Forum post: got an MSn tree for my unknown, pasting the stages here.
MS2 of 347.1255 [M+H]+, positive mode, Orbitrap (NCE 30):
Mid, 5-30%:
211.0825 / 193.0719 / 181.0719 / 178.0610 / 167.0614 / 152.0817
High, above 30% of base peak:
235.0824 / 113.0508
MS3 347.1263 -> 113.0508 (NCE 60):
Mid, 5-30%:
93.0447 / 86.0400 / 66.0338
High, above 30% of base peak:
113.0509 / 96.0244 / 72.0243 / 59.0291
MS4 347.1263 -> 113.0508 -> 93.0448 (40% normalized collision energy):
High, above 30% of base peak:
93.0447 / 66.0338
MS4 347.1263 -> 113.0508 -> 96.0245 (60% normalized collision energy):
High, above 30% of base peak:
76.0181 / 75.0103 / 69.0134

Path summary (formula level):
C15H16FN6O3+ -(C10H10N4O3)-> C5H6FN2+ -(FH)-> C5H5N2+
C15H16FN6O3+ -(C10H10N4O3)-> C5H6FN2+ -(H3N)-> C5H3FN+
formula	C15H15FN6O3
smiles	Cn1c(=O)c2c(ncn2CCC(=O)Nc2ccncc2F)n(C)c1=O
